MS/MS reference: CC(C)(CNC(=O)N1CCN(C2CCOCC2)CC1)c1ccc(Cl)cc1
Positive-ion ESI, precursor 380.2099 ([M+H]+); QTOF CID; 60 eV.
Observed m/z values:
"MZ","I"
"99.092","100"
"87.092","83"
"171.150","71"
"125.016","53"
"70.066","27"
"84.069","11"
"67.055","9"
"85.077","9"
CCS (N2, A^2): 183.3
